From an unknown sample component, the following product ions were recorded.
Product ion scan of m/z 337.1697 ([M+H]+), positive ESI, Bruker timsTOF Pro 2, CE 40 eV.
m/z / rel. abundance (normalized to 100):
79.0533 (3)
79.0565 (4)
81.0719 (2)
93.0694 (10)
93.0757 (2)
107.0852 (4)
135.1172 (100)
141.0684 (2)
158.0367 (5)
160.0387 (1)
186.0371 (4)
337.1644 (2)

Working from [M+H]+: M = 337.1697 - 1.0073 = 336.1624 Da.
10 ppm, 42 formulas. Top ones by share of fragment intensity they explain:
C16H24N4O2S +1.3 ppm, 100%
C9H21FN10OS +5.9 ppm, 100%
C18H22F2N2O2 -7.5 ppm, 99%
C16H21FN4O3 +7.9 ppm, 97%
C12H20N10S +9.3 ppm, 99%
Equal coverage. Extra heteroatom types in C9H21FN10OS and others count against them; C16H24N4O2S stands (+1.3 ppm, RDBE 7).
Going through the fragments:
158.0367 C5H8N3OS+, loss of C11H17NO
135.1172 C10H15+, loss of C6H10N4O2S
107.0852 C8H11+, loss of C8H14N4O2S
93.0694 C7H9+, loss of C9H16N4O2S
For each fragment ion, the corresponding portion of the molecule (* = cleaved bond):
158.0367 *C(C)Sc1n[nH]c(=O)n1C
135.1172 *C12CC3CC(CC(C3)C1)C2
Match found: C16H24N4O2S / CC(Sc1n[nH]c(=O)n1C)C(=O)NC12CC3CC(CC(C3)C1)C2
Heads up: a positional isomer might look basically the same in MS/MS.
